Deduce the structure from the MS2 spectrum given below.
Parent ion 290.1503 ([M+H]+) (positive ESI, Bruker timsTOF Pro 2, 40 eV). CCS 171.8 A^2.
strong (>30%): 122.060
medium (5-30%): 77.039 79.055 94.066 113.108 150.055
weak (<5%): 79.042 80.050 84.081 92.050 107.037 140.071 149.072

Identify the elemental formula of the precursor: C15H20N3O3+. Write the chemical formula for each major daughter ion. 150.055 C8H8NO2+; 122.060 C7H8NO+; 77.039 C6H5+. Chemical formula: C15H19N3O3. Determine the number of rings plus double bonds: 8. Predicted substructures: amide; lactam; methoxy; pyridine; piperazine. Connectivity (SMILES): COc1cccc(CC(=O)N2CCN(C3CC3)C(=O)C2)n1.
